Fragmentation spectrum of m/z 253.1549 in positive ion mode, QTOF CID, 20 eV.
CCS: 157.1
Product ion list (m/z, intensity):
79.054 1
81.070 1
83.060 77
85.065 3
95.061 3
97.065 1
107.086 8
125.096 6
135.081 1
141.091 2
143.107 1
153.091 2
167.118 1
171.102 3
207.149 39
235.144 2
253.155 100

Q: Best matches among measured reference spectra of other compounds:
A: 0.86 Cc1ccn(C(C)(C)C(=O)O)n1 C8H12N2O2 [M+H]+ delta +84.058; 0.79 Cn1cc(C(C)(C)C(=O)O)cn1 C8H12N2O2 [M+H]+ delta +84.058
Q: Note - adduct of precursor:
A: [M+H]+
Q: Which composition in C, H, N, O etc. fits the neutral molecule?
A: C13H20N2O3
Q: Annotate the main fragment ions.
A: 207.149 C12H19N2O+, 125.096 C8H13O+, 107.086 C8H11+, 85.065 C5H9O+, 83.060 C4H7N2+
Q: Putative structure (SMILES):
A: Cc1cnn(C(C)(CC2CCOCC2)C(=O)O)c1
